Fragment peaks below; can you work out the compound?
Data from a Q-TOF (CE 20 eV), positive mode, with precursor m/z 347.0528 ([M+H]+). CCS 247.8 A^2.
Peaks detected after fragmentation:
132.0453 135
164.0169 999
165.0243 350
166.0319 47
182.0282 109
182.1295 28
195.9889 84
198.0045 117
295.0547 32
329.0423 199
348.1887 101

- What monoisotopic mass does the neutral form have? 346.0446
- Elemental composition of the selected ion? C16H15N2O3S2+
- For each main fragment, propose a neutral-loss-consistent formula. 329.0423 C16H13N2O2S2+; 198.0045 C8H8NOS2+; 195.9889 C8H6NOS2+; 182.0282 C8H8NO2S+; 166.0319 C8H8NOS+; 165.0243 C8H7NOS+; 164.0169 C8H6NOS+; 132.0453 C8H6NO+
- Annotation, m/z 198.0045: C8H8NOS2+
- Losses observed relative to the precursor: H2O (water) to 329.0423
- Candidate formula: C16H14N2O3S2
- double_bond_equivalents: 11
- What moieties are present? amide; benzene ring; furan; thiazole
- Structure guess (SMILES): c1cccc(NC(=O)CS(=O)Cc2csc(-c3ccco3)n2)c1
